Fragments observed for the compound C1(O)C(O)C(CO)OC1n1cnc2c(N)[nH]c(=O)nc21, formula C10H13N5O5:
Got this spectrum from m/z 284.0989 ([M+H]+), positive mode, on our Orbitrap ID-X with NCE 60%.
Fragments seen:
Abundant [above 30% of base peak]: 152.057 [C5H6N5O+] 135.030 [C5H3N4O+] | Less abundant [5-30%]: 109.051 [C4H5N4+] 57.033 [C3H5O+] 55.018 [C3H3O+] | Low abundance [below 5%]: 85.028 [C4H5O2+] 71.013 [C3H3O2+] 69.033 [C4H5O+]
